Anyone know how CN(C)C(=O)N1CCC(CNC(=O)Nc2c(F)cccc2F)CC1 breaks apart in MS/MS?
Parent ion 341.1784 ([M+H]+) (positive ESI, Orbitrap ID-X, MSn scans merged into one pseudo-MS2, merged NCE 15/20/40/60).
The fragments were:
x=53.038 y=3 [C4H5+]
x=55.054 y=3 [C4H7+]
x=56.013 y=3 [C2H2NO+]
x=67.054 y=3 [C5H7+]
x=69.070 y=3 [C5H9+]
x=72.044 y=100 [C3H6NO+]
x=79.054 y=11 [C6H7+]
x=81.070 y=18 [C6H9+]
x=82.029 y=3 [C4H4NO+]
x=82.065 y=5 [C5H8N+]
x=95.049 y=3 [C6H7O+]
x=96.081 y=4 [C6H10N+]
x=98.096 y=4 [C6H12N+]
x=124.075 y=3 [C7H10NO+]
x=130.046 y=4 [C6H6F2N+]
x=141.102 y=3 [C7H13N2O+]
x=167.081 y=65 [C8H11N2O2+]
x=212.139 y=83 [C10H18N3O2+]
x=296.120 y=14 [C14H16F2N3O2+]
x=341.180 y=9 [C16H23F2N4O2+]
